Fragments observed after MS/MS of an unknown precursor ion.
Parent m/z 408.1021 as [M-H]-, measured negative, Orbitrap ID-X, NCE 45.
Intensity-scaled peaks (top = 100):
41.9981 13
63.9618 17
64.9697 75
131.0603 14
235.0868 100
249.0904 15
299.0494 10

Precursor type [M-H]-; M(neutral) = 408.1021 + 1.0073 = 409.1094 Da.
97 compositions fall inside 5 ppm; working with C21H19N3O4S (-0.6 ppm; RDBE 14).
Consistent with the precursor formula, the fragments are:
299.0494 C15H11N2O3S-, loss of C6H7NO
235.0868 C15H11N2O-, loss of C6H7NO3S
64.9697 HO2S-, loss of C21H17N3O2
63.9618 O2S-, loss of C21H18N3O2
Here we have N-[(5-METHYLFURAN-2-YL)METHYL]-3-[3-(4-METHYLPHENYL)-1,2,4-OXADIAZOL-5-YL]BENZENE-1-SULFONAMIDE, C21H19N3O4S, whose SMILES is n1c(-c2ccc(C)cc2)noc1-c1cccc(S(=O)(=O)NCc2ccc(C)o2)c1.
